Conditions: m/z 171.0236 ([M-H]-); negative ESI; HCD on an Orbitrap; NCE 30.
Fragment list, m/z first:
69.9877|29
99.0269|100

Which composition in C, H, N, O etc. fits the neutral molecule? C6H8N2O2S
How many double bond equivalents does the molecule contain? 4
Structure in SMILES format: CCCc1nnsc1C(=O)O
